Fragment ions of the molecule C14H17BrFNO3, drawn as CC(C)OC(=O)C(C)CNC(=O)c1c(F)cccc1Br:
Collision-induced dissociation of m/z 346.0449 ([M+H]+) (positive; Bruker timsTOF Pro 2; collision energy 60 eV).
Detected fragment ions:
94.022;14 <C6H3F+>
122.016;4 <C7H3FO+>
172.941;56 <C6H3BrF+>
200.935;100 <C7H3BrFO+>
CCS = 165.6
